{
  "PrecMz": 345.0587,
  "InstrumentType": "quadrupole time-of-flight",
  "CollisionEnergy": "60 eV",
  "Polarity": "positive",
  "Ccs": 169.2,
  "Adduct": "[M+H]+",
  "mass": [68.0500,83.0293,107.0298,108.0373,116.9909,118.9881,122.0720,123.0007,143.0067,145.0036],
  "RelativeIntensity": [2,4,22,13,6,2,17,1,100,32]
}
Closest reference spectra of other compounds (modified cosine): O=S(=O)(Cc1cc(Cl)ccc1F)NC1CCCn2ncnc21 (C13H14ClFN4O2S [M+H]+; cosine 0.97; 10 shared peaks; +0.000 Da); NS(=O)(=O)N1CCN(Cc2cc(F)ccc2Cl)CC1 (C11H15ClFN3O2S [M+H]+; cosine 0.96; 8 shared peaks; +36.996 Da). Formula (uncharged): C13H14ClFN4O2S. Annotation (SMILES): O=S(=O)(Cc1ccc(F)c(Cl)c1)NC1CCCn2ncnc21.
